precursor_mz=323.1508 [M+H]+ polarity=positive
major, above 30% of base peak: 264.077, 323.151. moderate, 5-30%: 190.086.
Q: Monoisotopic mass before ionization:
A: 322.1430
Q: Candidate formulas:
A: C9H20FN8O2P (+1.4 ppm), C18H18N4O2 (+1.7 ppm), C17H22O6 (+5.9 ppm), C11H23N4O5P (+9.1 ppm); 39 CHNOPSFCl formulas within 10 ppm
Q: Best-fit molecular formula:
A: C18H18N4O2
Q: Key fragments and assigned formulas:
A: 264.077 C15H10N3O2+; 190.086 C11H12NO2+
Q: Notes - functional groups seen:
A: amide, benzene ring, pyrazole
Q: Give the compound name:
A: N1-(1H-indazol-7-yl)-N3-propylbenzene-1,3-dicarboxamide
Q: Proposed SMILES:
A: CCCNC(=O)c1cccc(C(=O)Nc2cccc3cn[nH]c23)c1
Q: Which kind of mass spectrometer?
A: Bruker timsTOF Pro 2
Q: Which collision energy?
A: 20 eV
Q: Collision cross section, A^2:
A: 193.9
